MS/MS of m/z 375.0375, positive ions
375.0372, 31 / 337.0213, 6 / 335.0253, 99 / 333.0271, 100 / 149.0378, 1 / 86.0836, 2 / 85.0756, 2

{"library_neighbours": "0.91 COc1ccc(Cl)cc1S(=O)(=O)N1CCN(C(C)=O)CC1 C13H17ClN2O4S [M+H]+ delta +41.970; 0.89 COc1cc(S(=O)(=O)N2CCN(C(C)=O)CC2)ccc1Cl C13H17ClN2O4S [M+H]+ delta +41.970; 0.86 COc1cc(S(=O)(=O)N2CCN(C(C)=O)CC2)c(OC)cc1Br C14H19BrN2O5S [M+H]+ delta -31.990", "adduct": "[M+H]+", "formula": "C14H19BrN2O3S", "neutral_losses": "C2H2O (ketene) to 333.0271", "rdbe": "6", "groups": "amide, sulfonamide, benzene ring, piperazine, aryl bromide", "smiles": "CC(=O)N1CCN(S(=O)(=O)c2cc(C)c(C)cc2Br)CC1", "instrument": "Bruker timsTOF Pro 2", "collision_energy": "20 eV", "ccs": "175.6"}
